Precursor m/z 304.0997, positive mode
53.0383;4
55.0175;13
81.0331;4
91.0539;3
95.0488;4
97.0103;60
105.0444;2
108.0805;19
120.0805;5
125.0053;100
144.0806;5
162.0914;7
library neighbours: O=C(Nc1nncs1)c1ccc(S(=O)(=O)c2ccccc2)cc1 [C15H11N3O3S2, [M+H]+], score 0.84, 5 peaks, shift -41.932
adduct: [M+H]+
candidate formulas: C8H21N3O5S2 (+0.5 ppm), C11H24Cl2NO2P (+0.8 ppm), C17H10FN5 (+1.3 ppm), C16H17NO3S (-1.6 ppm), C11H20F3NOS2 (-4.7 ppm); 24 CHNOPSFCl formulas within 5 ppm
formula: C16H17NO3S
precursor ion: C16H18NO3S+
fragments: 125.0053 C6H5OS+; 108.0805 C7H10N+; 97.0103 C5H5S+
groups: amide; sulfone; benzene ring
smiles: Cc1ccccc1NC(=O)CCS(=O)(=O)c1ccccc1
name: 3-(benzenesulfonyl)-N-(2-methylphenyl)propanamide
instrument: Orbitrap ID-X
collision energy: 60% (normalized)
